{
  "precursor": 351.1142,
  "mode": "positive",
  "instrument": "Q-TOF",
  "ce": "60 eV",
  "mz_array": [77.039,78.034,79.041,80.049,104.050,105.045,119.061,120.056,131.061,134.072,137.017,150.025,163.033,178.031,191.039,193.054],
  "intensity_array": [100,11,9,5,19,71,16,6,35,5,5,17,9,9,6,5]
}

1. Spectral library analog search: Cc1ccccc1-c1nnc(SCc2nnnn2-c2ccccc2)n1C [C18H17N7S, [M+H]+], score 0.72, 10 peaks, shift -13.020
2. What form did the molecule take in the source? [M+H]+
3. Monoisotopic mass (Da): 350.1062
4. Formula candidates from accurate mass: C10H13F3N8O3 (+1.9 ppm), C16H14N8S (+2.0 ppm), C17H16F2N2O4 (-2.5 ppm), C16H19F4O2P (+3.0 ppm); 105 CHNOPSFCl formulas within 10 ppm
5. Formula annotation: C16H14N8S
6. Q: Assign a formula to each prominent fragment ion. 193.054 C8H9N4S+, 191.039 C8H7N4S+, 178.031 C7H6N4S+, 80.049 C5H6N+, 79.041 C5H5N+, 78.034 C5H4N+, 77.039 C6H5+
7. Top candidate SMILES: Cn1c(SCc2nnnn2-c2ccccc2)nnc1-c1ccncc1
8. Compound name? 4-(4-methyl-5-{[(1-phenyl-1H-1,2,3,4-tetrazol-5-yl)methyl]sulfanyl}-4H-1,2,4-triazol-3-yl)pyridine
